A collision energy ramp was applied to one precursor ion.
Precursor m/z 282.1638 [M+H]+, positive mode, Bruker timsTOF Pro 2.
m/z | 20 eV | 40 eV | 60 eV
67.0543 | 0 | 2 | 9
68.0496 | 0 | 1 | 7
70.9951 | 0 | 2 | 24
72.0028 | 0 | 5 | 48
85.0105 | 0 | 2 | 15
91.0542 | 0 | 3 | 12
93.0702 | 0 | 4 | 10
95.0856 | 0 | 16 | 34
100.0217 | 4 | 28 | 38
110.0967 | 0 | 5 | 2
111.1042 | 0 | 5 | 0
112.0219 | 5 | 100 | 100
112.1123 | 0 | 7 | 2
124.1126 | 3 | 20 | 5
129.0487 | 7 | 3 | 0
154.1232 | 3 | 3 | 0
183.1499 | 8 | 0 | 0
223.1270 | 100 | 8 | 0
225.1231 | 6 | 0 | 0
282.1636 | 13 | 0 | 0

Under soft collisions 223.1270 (C12H19N2S+) leads; under hard collisions 112.0219 (C5H6NS+) leads.
Question: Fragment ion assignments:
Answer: 223.1270 C12H19N2S+, 124.1126 C8H14N+, 112.0219 C5H6NS+, 100.0217 C4H6NS+, 95.0856 C7H11+, 93.0702 C7H9+, 91.0542 C7H7+
Question: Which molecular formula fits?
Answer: C14H23N3OS
Question: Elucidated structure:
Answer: C1CCC(C(CC(N)=O)NCc2nc(C)cs2)CC1
